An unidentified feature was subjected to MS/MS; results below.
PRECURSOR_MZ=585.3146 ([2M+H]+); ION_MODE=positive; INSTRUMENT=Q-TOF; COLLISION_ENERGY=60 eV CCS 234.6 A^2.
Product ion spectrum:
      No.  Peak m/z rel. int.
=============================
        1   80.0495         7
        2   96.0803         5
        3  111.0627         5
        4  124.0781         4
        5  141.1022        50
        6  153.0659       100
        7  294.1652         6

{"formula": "C14H20N4O3", "smiles": "O=c1[nH]c(=O)c(CNC(=O)C23CCC2CNC3)cn1CC"}
